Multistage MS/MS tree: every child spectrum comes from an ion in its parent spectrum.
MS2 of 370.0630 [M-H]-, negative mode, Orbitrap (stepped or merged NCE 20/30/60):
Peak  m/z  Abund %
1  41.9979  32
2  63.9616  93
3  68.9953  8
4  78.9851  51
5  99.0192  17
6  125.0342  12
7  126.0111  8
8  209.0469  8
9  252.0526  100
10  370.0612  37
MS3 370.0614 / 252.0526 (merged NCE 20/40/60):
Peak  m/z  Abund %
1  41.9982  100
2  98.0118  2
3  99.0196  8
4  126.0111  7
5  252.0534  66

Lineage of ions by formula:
C15H17ClN3O4S-, minus C4H6O2S gives C11H11ClN3O2-
{"formula": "C15H18ClN3O4S", "smiles": "O=C(CN1CCN(c2cccc(Cl)c2)C1=O)NC1CCS(=O)(=O)C1"}
